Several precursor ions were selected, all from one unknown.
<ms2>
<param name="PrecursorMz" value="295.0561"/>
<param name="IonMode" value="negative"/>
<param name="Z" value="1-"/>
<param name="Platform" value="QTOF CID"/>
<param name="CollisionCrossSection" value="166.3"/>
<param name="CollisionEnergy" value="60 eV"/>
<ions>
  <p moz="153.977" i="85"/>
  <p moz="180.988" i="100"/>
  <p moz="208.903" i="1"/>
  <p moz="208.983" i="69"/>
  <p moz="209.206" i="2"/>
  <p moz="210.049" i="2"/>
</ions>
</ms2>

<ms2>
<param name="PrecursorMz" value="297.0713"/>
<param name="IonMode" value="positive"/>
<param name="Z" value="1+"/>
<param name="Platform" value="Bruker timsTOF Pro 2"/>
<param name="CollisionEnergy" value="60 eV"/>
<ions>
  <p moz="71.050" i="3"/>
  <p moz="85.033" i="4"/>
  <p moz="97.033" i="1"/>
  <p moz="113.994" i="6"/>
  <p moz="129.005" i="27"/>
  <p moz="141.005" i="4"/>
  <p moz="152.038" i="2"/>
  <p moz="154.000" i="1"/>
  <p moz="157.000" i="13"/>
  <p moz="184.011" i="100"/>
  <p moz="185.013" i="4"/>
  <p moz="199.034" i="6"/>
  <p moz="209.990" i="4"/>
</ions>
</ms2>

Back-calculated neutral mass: 296.0634 from 295.0561 as [M-H]-, 296.0640 from 297.0713 as [M+H]+.
Q: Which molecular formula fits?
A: C13H13FN2O3S
Q: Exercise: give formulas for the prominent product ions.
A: from the [M+H]+ precursor, 209.990 C8H3FN2O2S+; 199.034 C8H8FN2OS+; 184.011 C7H5FN2OS+; 141.005 C6H4FNS+
Q: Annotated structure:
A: COc1cc(F)cc2sc(NC(=O)C3CCCO3)nc12
